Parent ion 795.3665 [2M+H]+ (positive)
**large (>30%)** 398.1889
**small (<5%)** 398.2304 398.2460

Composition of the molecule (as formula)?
C22H24FN3O3
Which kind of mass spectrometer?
Bruker timsTOF Pro 2
Which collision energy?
20 eV
CCS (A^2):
278.4
